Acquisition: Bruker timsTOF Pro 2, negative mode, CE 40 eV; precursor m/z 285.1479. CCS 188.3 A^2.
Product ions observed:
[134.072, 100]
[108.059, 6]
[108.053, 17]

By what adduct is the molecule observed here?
[M-H]-
Suggest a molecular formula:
C14H18N6O
Moieties:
pyrimidine
Suggested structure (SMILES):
c1cc(NCC2CCOC2c2ncn[nH]2)nc(C2CC2)n1
